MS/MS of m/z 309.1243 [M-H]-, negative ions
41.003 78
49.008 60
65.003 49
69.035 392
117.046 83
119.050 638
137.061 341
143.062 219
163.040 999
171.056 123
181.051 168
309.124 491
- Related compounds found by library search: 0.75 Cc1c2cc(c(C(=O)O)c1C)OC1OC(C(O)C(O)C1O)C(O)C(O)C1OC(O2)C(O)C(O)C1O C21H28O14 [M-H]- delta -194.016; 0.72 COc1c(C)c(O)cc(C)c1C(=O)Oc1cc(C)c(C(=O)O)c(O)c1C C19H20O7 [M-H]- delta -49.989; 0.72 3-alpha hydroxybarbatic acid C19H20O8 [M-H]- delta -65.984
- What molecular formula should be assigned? C18H18N2O3
- Compound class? Organic oxygen compounds > Organooxygen compounds
- Groups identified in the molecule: ketone, phenol, benzene ring, imidazole
- Resolved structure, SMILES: c1cccc2c1nc(CC(=O)c1cc(CC)c(O)cc1O)n2C
- Which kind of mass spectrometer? Orbitrap ID-X, MSn scans merged into one pseudo-MS2
- Energy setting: NCE 20/40/45/60 merged
